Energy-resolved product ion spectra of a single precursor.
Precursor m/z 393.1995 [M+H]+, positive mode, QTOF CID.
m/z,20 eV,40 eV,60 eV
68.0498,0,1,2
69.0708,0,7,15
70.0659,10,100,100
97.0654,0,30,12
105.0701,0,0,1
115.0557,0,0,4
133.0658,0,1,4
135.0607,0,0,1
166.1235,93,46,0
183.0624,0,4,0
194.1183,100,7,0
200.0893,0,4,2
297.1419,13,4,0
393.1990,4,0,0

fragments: 297.1419 C15H19F2N2O2+; 97.0654 C6H9O+; 70.0659 C4H8N+; 69.0708 C5H9+
formula: C21H26F2N2O3
smiles: O=C(NC1CC1c1ccc(OC(F)F)cc1)C1CCCN1C(=O)C1CCCC1
